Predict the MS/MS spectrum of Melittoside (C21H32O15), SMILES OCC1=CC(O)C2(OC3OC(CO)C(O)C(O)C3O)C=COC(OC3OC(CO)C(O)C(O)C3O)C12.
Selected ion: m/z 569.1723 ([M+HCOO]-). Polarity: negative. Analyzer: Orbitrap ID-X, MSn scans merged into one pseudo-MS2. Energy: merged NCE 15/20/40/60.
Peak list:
strong (>30%): 59.0136 71.0136 89.0242 179.0558
medium (5-30%): 41.0031 101.0242 113.0243 119.0347 143.0347 161.0454 181.0504 343.1024 523.1650
weak (<5%): 43.0187 85.0292 93.0344 131.0347 135.0449 151.0398 569.1693
